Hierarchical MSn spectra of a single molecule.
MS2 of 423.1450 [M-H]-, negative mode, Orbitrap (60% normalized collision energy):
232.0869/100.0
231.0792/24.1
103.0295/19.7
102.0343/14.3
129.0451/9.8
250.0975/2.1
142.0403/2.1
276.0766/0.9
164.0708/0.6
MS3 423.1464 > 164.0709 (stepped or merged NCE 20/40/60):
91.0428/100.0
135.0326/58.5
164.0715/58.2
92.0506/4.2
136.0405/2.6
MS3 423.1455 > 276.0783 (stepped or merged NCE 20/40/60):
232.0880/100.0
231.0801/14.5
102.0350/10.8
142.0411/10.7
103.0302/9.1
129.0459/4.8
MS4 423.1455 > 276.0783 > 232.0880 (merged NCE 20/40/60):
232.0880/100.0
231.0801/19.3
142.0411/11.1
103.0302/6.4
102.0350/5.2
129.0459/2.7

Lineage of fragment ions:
C25H19N4O3- -(C16H9N3O)-> C9H10NO2-
{"formula": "C25H20N4O3", "name": "ETHYL 3-[2-PHENYL-4-(PYRIDIN-4-YL)PYRIMIDINE-5-AMIDO]BENZOATE", "smiles": "CCOC(=O)c1cccc(NC(=O)c2cnc(-c3ccccc3)nc2-c2ccncc2)c1"}
